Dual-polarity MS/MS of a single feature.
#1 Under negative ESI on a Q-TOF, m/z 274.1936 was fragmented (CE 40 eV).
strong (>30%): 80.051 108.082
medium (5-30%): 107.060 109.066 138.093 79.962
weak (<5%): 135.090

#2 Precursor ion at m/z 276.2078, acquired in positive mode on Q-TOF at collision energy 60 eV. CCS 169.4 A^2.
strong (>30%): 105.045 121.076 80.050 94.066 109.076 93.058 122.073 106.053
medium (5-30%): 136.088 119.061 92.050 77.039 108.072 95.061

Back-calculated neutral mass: 275.2009 from 274.1936 as [M-H]-; 275.2005 from 276.2078 as [M+H]+.
1. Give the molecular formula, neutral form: C16H25N3O
2. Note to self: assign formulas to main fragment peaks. from the [M-H]- precursor, 138.093 C8H12NO-; 109.066 C7H9O-; 108.082 C7H10N-; 107.060 C6H7N2-; 80.051 C5H6N-
3. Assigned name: N-[(4-cyclobutyl-1-methyl-1H-pyrazol-5-yl)methyl]-2,4-dimethylpent-4-enamide
4. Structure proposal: O=C(NCc1c(C2CCC2)cnn1C)C(C)CC(=C)C
